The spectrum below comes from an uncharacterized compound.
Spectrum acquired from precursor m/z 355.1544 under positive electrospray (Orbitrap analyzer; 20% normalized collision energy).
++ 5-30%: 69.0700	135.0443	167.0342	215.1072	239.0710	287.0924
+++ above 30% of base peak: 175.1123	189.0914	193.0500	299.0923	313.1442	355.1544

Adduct [M+H]+ -> M = 355.1544 - 1.0073 = 354.1471 Da
32 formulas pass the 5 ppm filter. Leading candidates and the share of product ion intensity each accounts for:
C14H22N6O3S -0.8 ppm, 97%
C21H22O5 +1.1 ppm, 100%
C19H24F2O2S +1.7 ppm, 100%
Rather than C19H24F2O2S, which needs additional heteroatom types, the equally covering C21H22O5 is selected (+1.1 ppm, RDBE 11).
How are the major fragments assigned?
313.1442 C19H21O4+, loss of C2H2O
299.0923 C17H15O5+, loss of butene (C4H8)
193.0500 C10H9O4+, loss of C11H14O
189.0914 C12H13O2+, loss of C9H10O3
175.1123 C12H15O+, loss of C9H8O4
Possible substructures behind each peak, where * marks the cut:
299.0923 *Cc1cc(C(=O)C=Cc2ccc(O)c(O)c2OC)ccc1O
193.0500 *C(=O)C=Cc1ccc(O)c(O)c1OC
189.0914 *C(=O)c1ccc(O)c(CC=C(C)C)c1
175.1123 *C(=O)c1ccc(*)c(CC=C(C)C)c1
Conclusion: Licochalcone D, C21H22O5, C(=Cc1ccc(O)c(O)c1OC)C(=O)c1ccc(O)c(CC=C(C)C)c1.
NPClassifier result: Shikimates and Phenylpropanoids / Flavonoids
